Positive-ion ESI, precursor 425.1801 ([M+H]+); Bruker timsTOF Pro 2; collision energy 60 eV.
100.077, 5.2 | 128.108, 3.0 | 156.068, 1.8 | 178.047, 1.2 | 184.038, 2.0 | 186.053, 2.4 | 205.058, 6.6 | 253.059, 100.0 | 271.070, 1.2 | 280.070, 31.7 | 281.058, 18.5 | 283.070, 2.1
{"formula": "C20H23F3N4O3", "fragments": "280.070 C13H9F3N3O+; 253.059 C12H8F3N2O+; 128.108 C7H14NO+; 100.077 C5H10NO+", "diagnostic_ions": "100.077 = methylene-morpholinium", "smiles": "Cc1cc(=O)c(C(=O)NCCCN2CCOCC2)nn1-c1ccccc1C(F)(F)F"}
